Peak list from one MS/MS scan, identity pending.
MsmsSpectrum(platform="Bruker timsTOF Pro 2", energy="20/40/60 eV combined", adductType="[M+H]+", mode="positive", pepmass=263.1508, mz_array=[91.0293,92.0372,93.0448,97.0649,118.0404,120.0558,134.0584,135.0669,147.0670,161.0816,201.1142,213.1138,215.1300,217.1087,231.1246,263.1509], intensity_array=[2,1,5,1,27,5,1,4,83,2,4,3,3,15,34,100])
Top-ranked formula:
C13H18N4O2
Detected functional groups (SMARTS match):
alcohol; methoxy; aniline nitrogen; piperidine; pyrimidine
Identify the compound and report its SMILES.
COC1(CO)CCN(c2ncnc3[nH]ccc23)CC1
Which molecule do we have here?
(4-methoxy-1-{7H-pyrrolo[2,3-d]pyrimidin-4-yl}piperidin-4-yl)methanol
